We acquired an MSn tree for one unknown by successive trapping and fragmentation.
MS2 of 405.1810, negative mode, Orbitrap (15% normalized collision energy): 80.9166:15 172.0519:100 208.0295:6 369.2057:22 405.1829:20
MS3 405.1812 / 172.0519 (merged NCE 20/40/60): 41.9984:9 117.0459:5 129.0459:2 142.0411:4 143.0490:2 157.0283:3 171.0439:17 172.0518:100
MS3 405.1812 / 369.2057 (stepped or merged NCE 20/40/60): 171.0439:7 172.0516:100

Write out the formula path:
C19H26ClN6O2-, minus C10H20ClN3O gives C9H6N3O-
C19H26ClN6O2-, minus ClH gives C19H25N6O2-
{"adduct": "[M+Cl]-", "formula": "C19H26N6O2", "smiles": "CCN1CCN(C2CCN(C(=O)Nc3ccc(C)c4cn[nH]c34)CC2)C1=O"}
